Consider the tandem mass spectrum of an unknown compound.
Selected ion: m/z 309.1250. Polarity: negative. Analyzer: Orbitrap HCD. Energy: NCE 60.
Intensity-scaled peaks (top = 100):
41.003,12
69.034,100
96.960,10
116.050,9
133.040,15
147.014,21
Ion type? [M-H]-. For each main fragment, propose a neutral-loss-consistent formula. 133.040 C7H5N2O-, 116.050 C8H6N-, 69.034 C4H5O-, 41.003 C2HO-. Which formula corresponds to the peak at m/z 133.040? C7H5N2O-. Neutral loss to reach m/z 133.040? C11H12O2. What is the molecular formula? C18H18N2O3. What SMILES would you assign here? Cc1noc(C)c1CC(=O)NCc1ccc(-c2ccoc2)cc1.
